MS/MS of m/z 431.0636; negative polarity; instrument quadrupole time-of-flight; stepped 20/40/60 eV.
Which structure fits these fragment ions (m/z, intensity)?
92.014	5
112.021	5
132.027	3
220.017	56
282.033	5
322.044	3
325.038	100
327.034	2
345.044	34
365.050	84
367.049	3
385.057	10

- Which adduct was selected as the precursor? [M+HCOO]-
- what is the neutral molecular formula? C17H14ClF3N2O3
- Structure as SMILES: c1(C(=O)N2CC(C(N)=O)C(C(F)(F)F)C2)ccc(-c2ccccc2Cl)o1
